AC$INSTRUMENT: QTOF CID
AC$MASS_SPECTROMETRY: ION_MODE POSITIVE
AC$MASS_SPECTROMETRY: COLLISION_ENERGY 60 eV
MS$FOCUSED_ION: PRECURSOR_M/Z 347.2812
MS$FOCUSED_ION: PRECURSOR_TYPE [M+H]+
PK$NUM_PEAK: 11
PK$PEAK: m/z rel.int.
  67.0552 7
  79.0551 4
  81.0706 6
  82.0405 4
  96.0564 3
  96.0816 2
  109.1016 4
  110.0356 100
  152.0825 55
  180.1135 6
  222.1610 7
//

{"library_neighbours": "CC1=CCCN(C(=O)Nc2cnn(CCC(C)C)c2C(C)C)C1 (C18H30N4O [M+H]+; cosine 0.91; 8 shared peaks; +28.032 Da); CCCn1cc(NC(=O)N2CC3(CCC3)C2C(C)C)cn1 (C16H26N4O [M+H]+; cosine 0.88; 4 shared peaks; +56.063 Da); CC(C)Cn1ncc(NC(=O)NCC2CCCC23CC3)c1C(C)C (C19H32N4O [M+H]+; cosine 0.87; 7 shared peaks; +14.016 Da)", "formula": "C20H34N4O", "smiles": "CC(C)CCn1ncc(NC(=O)N2CCCC2C2CCC2)c1C(C)C"}
